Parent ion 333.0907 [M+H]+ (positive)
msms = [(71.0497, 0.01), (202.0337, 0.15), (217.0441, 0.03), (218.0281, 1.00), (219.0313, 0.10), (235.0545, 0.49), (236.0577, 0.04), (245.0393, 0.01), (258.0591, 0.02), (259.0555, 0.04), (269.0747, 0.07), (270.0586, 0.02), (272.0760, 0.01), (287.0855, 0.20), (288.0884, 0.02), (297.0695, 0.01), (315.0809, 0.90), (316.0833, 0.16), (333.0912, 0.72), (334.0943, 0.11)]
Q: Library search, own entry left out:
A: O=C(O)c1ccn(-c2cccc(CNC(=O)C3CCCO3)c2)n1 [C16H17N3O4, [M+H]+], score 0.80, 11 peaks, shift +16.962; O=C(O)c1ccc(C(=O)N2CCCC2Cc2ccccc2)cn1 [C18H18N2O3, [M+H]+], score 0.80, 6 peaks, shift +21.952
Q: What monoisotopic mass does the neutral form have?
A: 332.0831
Q: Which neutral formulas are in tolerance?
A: C16H16N2O4S (+1.0 ppm), C16H14ClFN4O (-1.8 ppm), C15H21ClO4S (-4.5 ppm), C16H19ClF2OS (+6.3 ppm), C14H15F3N2O2S (+8.4 ppm); 86 CHNOPSFCl formulas within 10 ppm
Q: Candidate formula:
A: C16H16N2O4S
Q: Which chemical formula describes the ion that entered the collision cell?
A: C16H17N2O4S+
Q: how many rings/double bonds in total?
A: 10
Q: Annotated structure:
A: O=C(O)c1csc(-c2cccc(CNC(=O)C3CCCO3)c2)n1
Q: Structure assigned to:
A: 2-(3-{[(oxolan-2-yl)formamido]methyl}phenyl)-1,3-thiazole-4-carboxylic acid
Q: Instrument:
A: Bruker timsTOF Pro 2
Q: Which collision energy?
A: 20 eV
Q: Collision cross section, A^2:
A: 178.3
